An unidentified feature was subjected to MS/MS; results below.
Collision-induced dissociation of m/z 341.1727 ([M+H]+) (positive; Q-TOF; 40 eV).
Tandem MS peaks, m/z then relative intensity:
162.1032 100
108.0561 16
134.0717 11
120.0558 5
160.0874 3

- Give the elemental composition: C17H20N6O2
- Putative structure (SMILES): CN(Cc1nc(-c2ccoc2)no1)C1CCCN(c2cccnn2)C1
